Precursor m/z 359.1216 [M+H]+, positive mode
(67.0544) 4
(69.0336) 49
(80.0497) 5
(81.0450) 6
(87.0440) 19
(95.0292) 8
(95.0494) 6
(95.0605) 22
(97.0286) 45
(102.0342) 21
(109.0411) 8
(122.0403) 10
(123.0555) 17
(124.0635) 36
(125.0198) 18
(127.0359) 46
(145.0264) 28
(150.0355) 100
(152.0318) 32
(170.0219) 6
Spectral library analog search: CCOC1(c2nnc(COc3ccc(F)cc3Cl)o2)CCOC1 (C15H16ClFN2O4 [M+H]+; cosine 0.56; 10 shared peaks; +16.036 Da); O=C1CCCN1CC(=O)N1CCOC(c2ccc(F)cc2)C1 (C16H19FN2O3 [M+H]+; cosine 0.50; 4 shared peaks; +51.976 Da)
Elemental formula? C16H17F3N2O4
Parent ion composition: C16H18F3N2O4+
Structure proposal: CCOC1(c2nnc(COc3ccccc3C(F)(F)F)o2)CCOC1
Instrument: Bruker timsTOF Pro 2
Which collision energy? 60 eV
CCS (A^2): 174.7
